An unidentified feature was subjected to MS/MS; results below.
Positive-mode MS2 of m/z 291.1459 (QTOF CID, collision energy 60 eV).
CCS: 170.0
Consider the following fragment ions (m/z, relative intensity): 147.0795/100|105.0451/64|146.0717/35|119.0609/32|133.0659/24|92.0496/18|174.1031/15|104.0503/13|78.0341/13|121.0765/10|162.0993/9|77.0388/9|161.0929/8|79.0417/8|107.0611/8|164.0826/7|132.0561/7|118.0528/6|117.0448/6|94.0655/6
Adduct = [M+H]+
Neutral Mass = 290.1379
Precursor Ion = C14H19N4O3+
Fragments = 146.0717 C8H8N3+, 132.0561 C7H6N3+, 92.0496 C6H6N+, 79.0417 C5H5N+, 78.0341 C5H4N+
Formula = C14H18N4O3
Rdbe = 8
Groups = amide, alcohol, pyridine, pyrazole
Smiles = Cc1cc(C(=O)N(C)C2COCC2O)c2cnn(C)c2n1
